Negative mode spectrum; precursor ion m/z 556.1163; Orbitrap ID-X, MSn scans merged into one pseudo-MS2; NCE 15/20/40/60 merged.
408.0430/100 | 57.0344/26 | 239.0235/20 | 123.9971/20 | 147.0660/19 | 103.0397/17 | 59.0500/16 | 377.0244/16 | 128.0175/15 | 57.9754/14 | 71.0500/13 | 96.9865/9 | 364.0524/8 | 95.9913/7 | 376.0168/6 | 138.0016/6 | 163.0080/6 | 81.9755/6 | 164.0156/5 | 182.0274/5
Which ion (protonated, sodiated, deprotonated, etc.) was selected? [M-H]-
Possible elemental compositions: C20H31NO13S2 (-0.2 ppm), C16H28ClN9O7S2 (-1.1 ppm), C15H32ClN5O11S2 (+1.3 ppm), C21H27N5O9S2 (-2.6 ppm), C18H27F3N7O4PS2 (-3.6 ppm); 323 CHNOPSFCl formulas within 5 ppm
What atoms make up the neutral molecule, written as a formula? C21H27N5O9S2
What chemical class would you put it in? Beta lactams
Proposed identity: cefpodoxime proxetil
SMILES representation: N12C(=O)C(NC(=O)C(=NOC)c3csc(N)n3)C1SCC(COC)=C2C(=O)OC(C)OC(=O)OC(C)C
